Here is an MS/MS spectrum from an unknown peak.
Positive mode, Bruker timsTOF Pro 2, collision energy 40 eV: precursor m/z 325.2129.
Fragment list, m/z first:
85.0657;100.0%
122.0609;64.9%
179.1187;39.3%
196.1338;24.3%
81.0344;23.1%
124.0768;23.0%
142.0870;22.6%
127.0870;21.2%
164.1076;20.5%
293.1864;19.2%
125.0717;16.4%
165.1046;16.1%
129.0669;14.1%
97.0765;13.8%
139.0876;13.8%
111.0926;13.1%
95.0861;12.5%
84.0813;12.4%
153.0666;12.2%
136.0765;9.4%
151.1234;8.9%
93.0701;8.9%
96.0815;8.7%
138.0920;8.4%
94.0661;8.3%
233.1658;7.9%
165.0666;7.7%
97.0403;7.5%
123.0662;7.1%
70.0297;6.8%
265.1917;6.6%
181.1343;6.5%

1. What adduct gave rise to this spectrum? [M+H]+
2. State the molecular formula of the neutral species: C17H28N2O4
3. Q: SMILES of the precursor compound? COC(C(=O)N1CCN(C(=O)C(OC)C2CC2)C(C)C1)C1CC1
4. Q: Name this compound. 2-cyclopropyl-1-[4-(2-cyclopropyl-2-methoxyacetyl)-2-methylpiperazin-1-yl]-2-methoxyethan-1-one
